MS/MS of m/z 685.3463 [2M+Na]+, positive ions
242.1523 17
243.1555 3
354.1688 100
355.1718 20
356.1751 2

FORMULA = C19H25NO4
PRECURSOR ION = C38H50N2NaO8+
FRAGMENTS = 354.1688 C19H25NNaO4+; 242.1523 C14H21NNaO+
SMILES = CC1CCCC(OCc2cccc(NC(=O)C3(C(=O)O)CC3)c2)C1
INSTRUMENT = Bruker timsTOF Pro 2
COLLISION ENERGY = 20/40/60 eV combined
CCS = 249.3
